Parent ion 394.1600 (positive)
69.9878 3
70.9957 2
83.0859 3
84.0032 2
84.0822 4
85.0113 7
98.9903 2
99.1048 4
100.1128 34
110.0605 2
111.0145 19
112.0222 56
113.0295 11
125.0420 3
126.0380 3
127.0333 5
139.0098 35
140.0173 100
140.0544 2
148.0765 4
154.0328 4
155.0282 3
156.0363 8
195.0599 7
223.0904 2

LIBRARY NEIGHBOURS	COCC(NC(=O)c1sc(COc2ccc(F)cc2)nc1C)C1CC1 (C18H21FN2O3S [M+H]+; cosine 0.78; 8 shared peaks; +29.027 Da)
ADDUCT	[M+H]+
FORMULA	C19H24FN3O3S
FRAGMENTS	113.0295 C5H7NS+, 100.1128 C6H14N+, 84.0822 C5H10N+
NAME	2-ethyl-2-({2-[(4-fluorophenoxy)methyl]-4-methyl-1,3-thiazol-5-yl}formamido)-3-methylbutanamide
SMILES	CCC(NC(=O)c1sc(COc2ccc(F)cc2)nc1C)(C(N)=O)C(C)C
INSTRUMENT	Bruker timsTOF Pro 2
COLLISION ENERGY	60 eV
CCS	200.8
